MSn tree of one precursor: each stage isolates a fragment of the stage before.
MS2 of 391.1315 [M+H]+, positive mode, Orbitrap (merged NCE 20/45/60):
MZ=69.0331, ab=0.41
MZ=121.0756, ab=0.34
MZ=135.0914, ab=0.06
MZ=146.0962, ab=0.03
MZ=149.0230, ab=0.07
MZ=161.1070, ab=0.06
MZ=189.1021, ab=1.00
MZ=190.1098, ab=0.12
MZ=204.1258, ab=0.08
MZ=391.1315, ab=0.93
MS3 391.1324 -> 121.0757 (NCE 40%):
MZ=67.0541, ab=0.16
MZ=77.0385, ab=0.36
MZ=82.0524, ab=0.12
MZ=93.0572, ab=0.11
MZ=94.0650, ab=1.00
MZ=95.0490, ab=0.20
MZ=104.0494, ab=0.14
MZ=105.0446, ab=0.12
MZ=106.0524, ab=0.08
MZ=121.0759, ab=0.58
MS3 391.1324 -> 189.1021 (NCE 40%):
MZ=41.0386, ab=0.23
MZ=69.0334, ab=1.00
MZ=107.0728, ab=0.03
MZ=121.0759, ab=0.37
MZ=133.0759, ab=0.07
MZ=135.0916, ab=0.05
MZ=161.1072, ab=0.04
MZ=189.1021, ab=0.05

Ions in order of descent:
C19H23N2O5S+ -(C12H14O5S)-> C7H9N2+
C19H23N2O5S+ -(C8H10O4S)-> C11H13N2O+
{"formula": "C19H22N2O5S", "smiles": "COc1ccc(S(=O)(=O)Nc2ccc(N3CCCC3=O)c(C)c2)cc1OC"}
